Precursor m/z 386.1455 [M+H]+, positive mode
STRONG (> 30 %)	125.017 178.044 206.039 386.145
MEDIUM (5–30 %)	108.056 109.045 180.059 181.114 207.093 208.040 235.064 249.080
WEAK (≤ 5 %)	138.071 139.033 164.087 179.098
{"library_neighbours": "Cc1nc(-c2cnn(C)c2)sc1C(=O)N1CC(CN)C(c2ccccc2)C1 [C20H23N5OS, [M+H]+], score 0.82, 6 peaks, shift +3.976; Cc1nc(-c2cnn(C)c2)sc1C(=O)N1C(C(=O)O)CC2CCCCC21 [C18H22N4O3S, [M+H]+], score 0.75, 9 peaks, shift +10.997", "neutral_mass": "385.1373", "formula": "C19H20FN5OS", "diagnostic_ions": "109.045 = fluorobenzyl", "smiles": "Cc1nc(-c2cnn(C)c2)sc1C(=O)N1CCNCC1c1cccc(F)c1", "instrument": "Bruker timsTOF Pro 2", "collision_energy": "40 eV", "ccs": "193.6"}
